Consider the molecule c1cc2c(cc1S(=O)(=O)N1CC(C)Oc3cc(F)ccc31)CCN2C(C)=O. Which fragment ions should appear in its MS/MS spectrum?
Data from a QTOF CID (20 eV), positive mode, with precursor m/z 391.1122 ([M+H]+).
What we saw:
**large (30-100%)** 166.0667 [C9H9FNO+], 391.1107 [C19H20FN2O4S+]
**medium (5-30%)** 161.0840 [C10H11NO+], 224.0382
**small (0-5%)** 138.0354 [C7H5FNO+], 226.0539
Collision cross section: 192.6
